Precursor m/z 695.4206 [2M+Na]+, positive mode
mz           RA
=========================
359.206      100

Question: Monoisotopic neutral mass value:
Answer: 336.2161
Question: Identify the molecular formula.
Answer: C17H28N4O3
Question: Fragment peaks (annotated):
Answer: 359.206 C17H28N4NaO3+
Question: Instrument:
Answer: Bruker timsTOF Pro 2
Question: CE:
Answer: 40 eV
Question: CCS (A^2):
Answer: 261.2
